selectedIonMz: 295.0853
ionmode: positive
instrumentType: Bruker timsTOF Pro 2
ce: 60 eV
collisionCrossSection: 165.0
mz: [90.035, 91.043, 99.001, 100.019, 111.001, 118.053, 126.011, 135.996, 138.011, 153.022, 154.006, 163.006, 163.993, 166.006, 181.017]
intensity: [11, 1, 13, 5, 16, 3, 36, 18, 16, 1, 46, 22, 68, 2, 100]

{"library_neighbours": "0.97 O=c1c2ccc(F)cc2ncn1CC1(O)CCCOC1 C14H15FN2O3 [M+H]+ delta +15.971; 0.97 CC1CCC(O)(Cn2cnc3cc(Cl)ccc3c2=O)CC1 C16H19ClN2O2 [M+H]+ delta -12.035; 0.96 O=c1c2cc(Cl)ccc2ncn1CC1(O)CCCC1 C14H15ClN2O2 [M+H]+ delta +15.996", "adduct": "[M+H]+", "candidate_formulas": "C14H15ClN2O3 (+3.1 ppm), C11H19Cl2F3O (+5.2 ppm), C8H16F2O9 (+6.1 ppm); 50 CHNOPSFCl formulas within 10 ppm", "formula": "C14H15ClN2O3", "smiles": "O=c1c2ccc(Cl)cc2ncn1CC1(O)CCCOC1"}
